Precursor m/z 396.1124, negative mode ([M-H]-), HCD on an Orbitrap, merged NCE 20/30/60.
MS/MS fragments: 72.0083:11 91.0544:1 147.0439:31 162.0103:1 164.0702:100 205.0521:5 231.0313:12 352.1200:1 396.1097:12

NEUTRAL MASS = 397.1193
FORMULA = C21H20ClN3O3
RDBE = 13
GROUPS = carboxylic acid; amide; benzene ring; pyrazole; aryl chloride
SMILES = Cc1[nH]nc(-c2ccc(Cl)cc2)c1CC(=O)NC(Cc1ccccc1)C(=O)O
